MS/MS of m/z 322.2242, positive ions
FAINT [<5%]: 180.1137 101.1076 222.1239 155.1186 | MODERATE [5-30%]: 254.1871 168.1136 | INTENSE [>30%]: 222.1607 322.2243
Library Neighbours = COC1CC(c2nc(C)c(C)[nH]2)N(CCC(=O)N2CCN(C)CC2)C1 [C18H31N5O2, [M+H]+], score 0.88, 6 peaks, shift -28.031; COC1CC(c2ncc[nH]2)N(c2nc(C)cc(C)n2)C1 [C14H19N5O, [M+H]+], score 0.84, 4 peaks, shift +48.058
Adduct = [M+H]+
Candidate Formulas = C16H27N5O2 (+1.4 ppm), C14H32N3O3P (-3.8 ppm), C11H28ClN9 (+4.1 ppm), C15H31NO6 (+5.6 ppm); 11 CHNOPSFCl formulas within 10 ppm
Formula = C16H27N5O2
Smiles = COC1CC(c2ncc[nH]2)N(CCC(=O)N2CCN(C)CC2)C1
Instrument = Bruker timsTOF Pro 2
Collision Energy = 20 eV
Ccs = 179.1
